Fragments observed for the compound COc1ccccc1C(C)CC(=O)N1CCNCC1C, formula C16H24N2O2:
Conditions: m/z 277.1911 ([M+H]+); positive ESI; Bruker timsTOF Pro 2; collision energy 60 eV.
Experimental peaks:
(105.0703,999) = C8H9+;(103.0546,623) = C8H7+;(77.0392,549) = C6H5+;(79.0547,461) = C6H7+;(135.0811,360) = C9H11O+;(120.0576,166) = C8H8O+;(91.0546,164) = C7H7+;(101.1079,122) = C5H13N2+;(84.0812,54) = C5H10N+;(119.0499,26) = C8H7O+;(121.0651,25) = C8H9O+;(102.0469,20) = C8H6+
CCS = 165.8
